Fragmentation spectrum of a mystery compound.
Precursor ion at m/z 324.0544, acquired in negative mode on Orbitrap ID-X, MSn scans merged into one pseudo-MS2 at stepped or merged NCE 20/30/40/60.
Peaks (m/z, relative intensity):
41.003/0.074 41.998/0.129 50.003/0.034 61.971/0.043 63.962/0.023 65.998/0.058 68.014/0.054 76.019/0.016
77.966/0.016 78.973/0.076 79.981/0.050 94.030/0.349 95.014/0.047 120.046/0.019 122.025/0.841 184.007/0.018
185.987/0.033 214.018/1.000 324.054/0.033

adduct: [M-H]-
formula: C14H15NO6S
smiles: O=C(O)C1C=CC(NS(=O)(=O)c2ccc3c(c2)OCCO3)C1
